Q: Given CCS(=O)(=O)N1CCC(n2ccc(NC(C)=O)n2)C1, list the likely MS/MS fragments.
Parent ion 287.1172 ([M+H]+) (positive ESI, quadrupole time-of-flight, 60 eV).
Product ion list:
# over 30%
68.050 [C4H6N+]	70.065 [C4H8N+]	84.056 [C3H6N3+]	108.056 [C5H6N3+]	134.072 [C7H8N3+]
# 5 to 30%
69.057 [C4H7N+]	80.037 [C4H4N2+]	81.045 [C4H5N2+]	94.053 [C5H6N2+]	96.056 [C4H6N3+]	110.071 [C5H8N3+]
# up to 5%
80.048	98.097	107.047	107.059 [C6H7N2+]	175.098 [C9H11N4+]
